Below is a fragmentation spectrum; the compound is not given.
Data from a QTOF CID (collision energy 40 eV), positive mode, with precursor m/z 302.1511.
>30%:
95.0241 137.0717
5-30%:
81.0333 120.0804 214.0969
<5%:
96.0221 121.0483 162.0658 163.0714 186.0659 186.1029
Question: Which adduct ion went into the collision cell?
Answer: [M+H]+
Question: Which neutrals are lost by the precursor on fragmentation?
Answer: C4H8O2 (C4H8O2) to 214.0969
Question: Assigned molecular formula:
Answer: C16H19N3O3
Question: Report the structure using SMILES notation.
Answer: CC(C(=O)O)c1cccc(NC(=O)c2ccn(C(C)C)n2)c1
